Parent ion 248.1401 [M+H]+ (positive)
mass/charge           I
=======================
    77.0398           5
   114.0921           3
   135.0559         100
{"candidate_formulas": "C10H18FN3O3 (-1.6 ppm), C13H17N3O2 (+3.0 ppm), C8H17F4N3O (+8.3 ppm); 6 CHNOPSFCl formulas within 10 ppm", "formula": "C13H17N3O2", "rdbe": "7", "smiles": "O=C(c1n[nH]c2c1CCC2)N1CCOCC12CC2", "instrument": "Bruker timsTOF Pro 2", "collision_energy": "40 eV", "ccs": "154.9"}
